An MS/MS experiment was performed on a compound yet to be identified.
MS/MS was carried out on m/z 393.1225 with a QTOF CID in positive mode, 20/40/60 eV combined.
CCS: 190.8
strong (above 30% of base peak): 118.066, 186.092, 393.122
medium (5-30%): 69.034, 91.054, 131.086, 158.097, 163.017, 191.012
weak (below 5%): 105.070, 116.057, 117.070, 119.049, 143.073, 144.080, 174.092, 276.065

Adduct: [M+H]+
Formula: C20H16F4N2O2
Groups: amide; benzene ring; trifluoromethyl; aryl fluoride
Smiles: Cc1ccc(-c2nc(CCNC(=O)c3ccc(C(F)(F)F)c(F)c3)co2)cc1
Name: 3-fluoro-N-{2-[2-(4-methylphenyl)-1,3-oxazol-4-yl]ethyl}-4-(trifluoromethyl)benzamide
